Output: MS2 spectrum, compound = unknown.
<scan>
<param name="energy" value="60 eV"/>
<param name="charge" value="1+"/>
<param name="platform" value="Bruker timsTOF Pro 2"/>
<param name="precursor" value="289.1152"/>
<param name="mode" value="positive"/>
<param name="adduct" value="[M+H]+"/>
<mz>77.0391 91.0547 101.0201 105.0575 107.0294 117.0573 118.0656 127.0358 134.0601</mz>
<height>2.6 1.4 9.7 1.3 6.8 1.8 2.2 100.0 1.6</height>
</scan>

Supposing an [M+H]+ ion, M works out to 289.1152 - 1.0073 = 288.1079 Da.
Formula: C16H14F2N2O, +1.7 ppm, RDBE 10 (one of 36 candidates at 10 ppm).
So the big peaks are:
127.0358 C7H5F2+, loss of C9H10N2O
107.0294 C7H4F+, loss of C9H11FN2O
Q: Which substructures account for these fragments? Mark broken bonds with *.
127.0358 *Cc1c(F)cccc1F
Identity: 7-{[(2,6-difluorophenyl)methyl]amino}-1,2,3,4-tetrahydroisoquinolin-1-one, C16H14F2N2O, structure O=C1NCCc2ccc(NCc3c(F)cccc3F)cc21.
